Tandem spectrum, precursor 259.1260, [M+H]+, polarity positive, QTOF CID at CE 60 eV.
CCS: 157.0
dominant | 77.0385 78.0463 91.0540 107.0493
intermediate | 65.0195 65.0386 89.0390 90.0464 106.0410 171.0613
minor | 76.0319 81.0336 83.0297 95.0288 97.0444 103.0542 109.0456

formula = C12H16F2N2O2
smiles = C(NC(=O)NCC)c1cccc(OCC(F)F)c1
